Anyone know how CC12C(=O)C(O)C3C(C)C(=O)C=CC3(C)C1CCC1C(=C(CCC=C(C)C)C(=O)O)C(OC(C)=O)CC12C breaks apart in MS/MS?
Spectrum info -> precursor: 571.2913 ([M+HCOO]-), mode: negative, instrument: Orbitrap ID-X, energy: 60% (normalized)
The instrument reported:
57.034 94 C3H5O-
59.014 999 C2H3O2-
83.050 74 C5H7O-
87.045 174 C4H7O2-
121.066 638 C8H9O-
123.081 100 C8H11O-
135.045 85 C8H7O2-
161.097 74 C11H13O-
173.060 84 C11H9O2-
187.076 105 C12H11O2-
187.149 103 C14H19-
188.048 135 C11H8O3-
189.055 102 C11H9O3-
190.063 90 C11H10O3-
191.071 148 C11H11O3-
201.165 76 C15H21-
203.071 722 C12H11O3-
323.163 75 C21H23O3-
391.226 352 C26H31O3-
409.237 243 C26H33O4-
